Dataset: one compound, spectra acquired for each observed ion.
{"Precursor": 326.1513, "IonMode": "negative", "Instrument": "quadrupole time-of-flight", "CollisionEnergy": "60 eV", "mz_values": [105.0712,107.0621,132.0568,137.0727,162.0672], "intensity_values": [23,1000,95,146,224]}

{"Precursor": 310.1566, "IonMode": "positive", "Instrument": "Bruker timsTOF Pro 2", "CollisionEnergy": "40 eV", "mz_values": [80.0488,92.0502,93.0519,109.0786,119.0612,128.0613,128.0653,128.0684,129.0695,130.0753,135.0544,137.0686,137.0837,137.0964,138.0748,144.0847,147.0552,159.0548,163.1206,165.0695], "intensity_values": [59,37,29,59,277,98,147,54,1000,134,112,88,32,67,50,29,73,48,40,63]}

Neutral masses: 327.1586 from 326.1513 as [M-H]-, 327.1599 from 310.1566 as [M+H-H2O]+.
FORMULA: C18H21N3O3
FRAGMENTS: from the [M+H-H2O]+ precursor, 137.0686 C7H9N2O+; 135.0544 C7H7N2O+; 129.0695 C10H9+; 128.0613 C10H8+; 119.0612 C7H7N2+
SMILES: O=C(NCC1(O)Cc2ccccc2C1)c1c[nH]nc1C1CCOC1
